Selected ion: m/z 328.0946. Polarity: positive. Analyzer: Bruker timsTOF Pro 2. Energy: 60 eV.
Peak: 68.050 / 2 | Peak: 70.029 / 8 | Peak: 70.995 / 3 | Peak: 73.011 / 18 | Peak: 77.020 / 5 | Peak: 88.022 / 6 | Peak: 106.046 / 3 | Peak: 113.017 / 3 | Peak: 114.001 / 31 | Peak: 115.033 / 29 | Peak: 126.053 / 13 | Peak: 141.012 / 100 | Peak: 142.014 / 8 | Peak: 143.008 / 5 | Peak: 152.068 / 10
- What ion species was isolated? [M+H]+
- Monoisotopic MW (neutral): 327.0864
- Best-fit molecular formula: C11H16F3N3O3S
- Identify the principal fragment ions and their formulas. 141.012 C5H5N2OS+; 126.053 C4H7F3N+; 115.033 C4H7N2S+
- SMILES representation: Cc1csc(NC(=O)N(CCC(F)(F)F)CC(O)CO)n1
